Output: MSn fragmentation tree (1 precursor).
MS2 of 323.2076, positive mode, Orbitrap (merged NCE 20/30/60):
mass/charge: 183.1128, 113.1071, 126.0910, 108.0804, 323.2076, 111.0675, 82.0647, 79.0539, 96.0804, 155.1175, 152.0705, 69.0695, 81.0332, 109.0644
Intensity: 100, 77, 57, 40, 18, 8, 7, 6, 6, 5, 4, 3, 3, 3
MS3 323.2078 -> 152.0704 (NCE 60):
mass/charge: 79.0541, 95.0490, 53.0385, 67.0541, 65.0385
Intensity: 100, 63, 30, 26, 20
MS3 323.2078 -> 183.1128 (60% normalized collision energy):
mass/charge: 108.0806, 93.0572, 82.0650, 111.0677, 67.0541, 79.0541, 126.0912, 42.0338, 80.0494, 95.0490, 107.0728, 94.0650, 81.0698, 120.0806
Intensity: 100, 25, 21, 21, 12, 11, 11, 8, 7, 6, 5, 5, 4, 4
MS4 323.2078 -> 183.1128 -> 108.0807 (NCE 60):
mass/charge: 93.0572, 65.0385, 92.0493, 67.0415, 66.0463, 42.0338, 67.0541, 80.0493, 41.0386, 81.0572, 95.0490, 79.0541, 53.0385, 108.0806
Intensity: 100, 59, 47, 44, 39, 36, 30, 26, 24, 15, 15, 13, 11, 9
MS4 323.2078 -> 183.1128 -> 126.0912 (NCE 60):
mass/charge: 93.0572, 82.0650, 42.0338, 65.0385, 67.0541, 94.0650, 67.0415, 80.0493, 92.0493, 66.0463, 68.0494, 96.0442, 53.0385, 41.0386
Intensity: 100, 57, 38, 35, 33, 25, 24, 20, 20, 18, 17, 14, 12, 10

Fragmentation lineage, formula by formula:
C16H27N4O3+ -(C8H17N3O)-> C8H10NO2+
C16H27N4O3+ -(C7H12N2O)-> C9H15N2O2+ -(C2H5NO2)-> C7H10N+
C16H27N4O3+ -(C7H12N2O)-> C9H15N2O2+ -(C2H3NO)-> C7H12NO+
1. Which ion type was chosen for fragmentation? [M+H]+
2. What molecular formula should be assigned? C16H26N4O3
3. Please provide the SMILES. CC(C)CCc1noc(CNC2C(=O)NCC23CCOCC3)n1
